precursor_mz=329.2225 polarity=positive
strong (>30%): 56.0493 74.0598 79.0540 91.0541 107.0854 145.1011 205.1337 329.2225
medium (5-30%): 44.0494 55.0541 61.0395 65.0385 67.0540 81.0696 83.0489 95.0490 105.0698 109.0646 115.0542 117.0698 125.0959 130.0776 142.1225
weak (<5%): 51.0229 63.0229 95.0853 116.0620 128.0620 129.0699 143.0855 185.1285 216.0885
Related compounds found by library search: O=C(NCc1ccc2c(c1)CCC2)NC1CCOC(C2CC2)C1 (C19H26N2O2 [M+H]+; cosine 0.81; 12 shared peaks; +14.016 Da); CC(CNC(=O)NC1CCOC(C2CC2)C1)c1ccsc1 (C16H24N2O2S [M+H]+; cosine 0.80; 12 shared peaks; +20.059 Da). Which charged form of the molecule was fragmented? [M+H]+. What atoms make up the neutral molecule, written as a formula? C20H28N2O2. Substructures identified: urea, benzene ring. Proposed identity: 1-(2-cyclopropyloxan-4-yl)-3-(3,3-dimethyl-2,3-dihydro-1H-inden-1-yl)urea. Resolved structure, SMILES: CC1(C)CC(NC(=O)NC2CCOC(C3CC3)C2)c2ccccc21. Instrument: Orbitrap ID-X, MSn scans merged into one pseudo-MS2. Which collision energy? merged NCE 20/30/40/60.
